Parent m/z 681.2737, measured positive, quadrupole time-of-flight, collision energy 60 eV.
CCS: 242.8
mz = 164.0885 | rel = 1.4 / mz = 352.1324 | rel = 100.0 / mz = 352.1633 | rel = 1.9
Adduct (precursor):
[2M+Na]+
Give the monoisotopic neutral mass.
329.1427
Predicted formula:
C19H20FNO3
Parent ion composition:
C38H40F2N2NaO6+
